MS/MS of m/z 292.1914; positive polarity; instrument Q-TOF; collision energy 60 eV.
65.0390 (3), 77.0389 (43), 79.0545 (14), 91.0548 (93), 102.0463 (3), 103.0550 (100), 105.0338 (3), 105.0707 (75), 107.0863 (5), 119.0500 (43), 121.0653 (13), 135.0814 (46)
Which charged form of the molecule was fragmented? [M+H]+. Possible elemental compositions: C17H25NO3 (+2.3 ppm), C15H27F2NS (+3.1 ppm), C10H22FN7O2 (+7.6 ppm); 9 CHNOPSFCl formulas within 10 ppm. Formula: C17H25NO3. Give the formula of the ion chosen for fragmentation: C17H26NO3+. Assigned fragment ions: 105.0707 C8H9+, 103.0550 C8H7+, 91.0548 C7H7+. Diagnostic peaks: 91.0548 = benzyl/tropylium; 77.0389 = phenyl. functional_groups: ester, methoxy, tertiary amine, benzene ring. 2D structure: C(C(=O)OC)(c1ccccc1C)N(C)CC1CCOCC1.
